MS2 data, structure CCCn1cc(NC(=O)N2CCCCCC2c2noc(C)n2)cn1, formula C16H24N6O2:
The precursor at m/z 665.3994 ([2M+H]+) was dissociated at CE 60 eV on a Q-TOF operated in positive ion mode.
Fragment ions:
m/z: 79.0524; intensity: 28; id: C6H7+
m/z: 98.0967; intensity: 999; id: C6H12N+
m/z: 106.0639; intensity: 24; id: C7H8N+
m/z: 109.0762; intensity: 39; id: C6H9N2+
m/z: 110.0363; intensity: 24; id: C4H4N3O+
m/z: 123.0916; intensity: 44; id: C7H11N2+
m/z: 124.0763; intensity: 38; id: C7H10NO+
m/z: 152.0824; intensity: 218; id: C7H10N3O+
m/z: 166.0985; intensity: 491; id: C8H12N3O+
m/z: 182.1305; intensity: 213; id: C9H16N3O+
m/z: 208.1077; intensity: 286; id: C10H14N3O2+
Ion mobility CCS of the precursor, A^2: 271.7
